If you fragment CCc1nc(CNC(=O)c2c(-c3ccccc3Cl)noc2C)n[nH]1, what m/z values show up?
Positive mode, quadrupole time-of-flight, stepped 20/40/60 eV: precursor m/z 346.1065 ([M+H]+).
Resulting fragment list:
110.072|0.06
111.000|0.07
123.000|0.08
150.011|0.27
178.006|1.00
220.017|0.14
328.097|0.09
346.107|0.38
Ion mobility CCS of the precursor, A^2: 179.6
